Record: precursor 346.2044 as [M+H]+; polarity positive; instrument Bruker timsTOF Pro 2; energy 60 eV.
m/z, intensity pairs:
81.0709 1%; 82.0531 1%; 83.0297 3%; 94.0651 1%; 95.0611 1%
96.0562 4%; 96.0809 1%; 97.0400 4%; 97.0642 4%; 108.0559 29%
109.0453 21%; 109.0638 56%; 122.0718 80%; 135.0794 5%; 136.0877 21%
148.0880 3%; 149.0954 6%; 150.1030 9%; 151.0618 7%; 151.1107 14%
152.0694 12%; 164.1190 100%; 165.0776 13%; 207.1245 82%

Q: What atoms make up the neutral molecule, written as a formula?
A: C18H24FN5O
Q: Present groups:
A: urea, benzene ring, aryl fluoride
Q: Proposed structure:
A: CN(Cc1ccc(F)cc1)C(=O)NCCc1nnc2n1CCCCC2
